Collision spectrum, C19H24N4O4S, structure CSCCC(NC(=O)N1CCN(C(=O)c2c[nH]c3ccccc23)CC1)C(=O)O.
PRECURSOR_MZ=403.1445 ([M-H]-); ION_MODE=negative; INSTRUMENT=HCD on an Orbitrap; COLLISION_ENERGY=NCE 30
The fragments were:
(174.022 : 100)
(228.112 : 15)
(46.995 : 11) [CH3S-]
(126.019 : 9)
(131.016 : 8)
(41.998 : 3) [CNO-]
(260.105 : 3)
